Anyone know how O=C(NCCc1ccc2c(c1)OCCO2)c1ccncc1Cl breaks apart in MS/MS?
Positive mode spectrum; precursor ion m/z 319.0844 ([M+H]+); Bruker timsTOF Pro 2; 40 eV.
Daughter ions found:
114.011,100[C5H5ClN+] 163.076,45[C10H11O2+] 157.017,36[C6H6ClN2O+] 113.003,33 149.060,28[C9H9O2+] 78.034,23[C5H4N+] 91.055,18[C7H7+] 139.991,17[C6H3ClNO+] 140.999,14 178.087,10[C10H12NO2+] 119.050,10[C8H7O+] 107.050,9[C7H7O+]
CCS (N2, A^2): 176.1
